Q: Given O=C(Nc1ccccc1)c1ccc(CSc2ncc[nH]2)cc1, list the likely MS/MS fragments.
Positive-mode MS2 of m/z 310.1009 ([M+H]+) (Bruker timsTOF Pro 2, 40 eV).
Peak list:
89.0385	82 [C7H5+]
90.0464	391 [C7H6+]
118.0417	999
155.0862	67
165.0704	37
167.0737	111 [C12H9N+]
180.0810	35 [C13H10N+]
181.0884	33 [C13H11N+]
182.0970	378 [C13H12N+]
210.0920	53 [C14H12NO+]
Ion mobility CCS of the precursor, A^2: 178.7
